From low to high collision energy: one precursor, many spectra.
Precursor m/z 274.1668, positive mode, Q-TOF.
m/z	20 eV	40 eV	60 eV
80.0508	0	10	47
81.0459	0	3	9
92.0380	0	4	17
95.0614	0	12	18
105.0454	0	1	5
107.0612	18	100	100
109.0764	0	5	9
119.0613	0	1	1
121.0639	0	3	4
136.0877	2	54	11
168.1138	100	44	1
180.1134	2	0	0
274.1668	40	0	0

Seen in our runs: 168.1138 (C8H14N3O+) tops the low-energy scan, 107.0612 (C6H7N2+) tops the high-energy scan.
adduct: [M+H]+
fragments: 168.1138 C8H14N3O+; 136.0877 C7H10N3+; 107.0612 C6H7N2+; 95.0614 C5H7N2+; 92.0380 C5H4N2+; 80.0508 C5H6N+
formula: C14H19N5O
smiles: COCc1nc(C)cc(N(C)Cc2ccc(N)nc2)n1
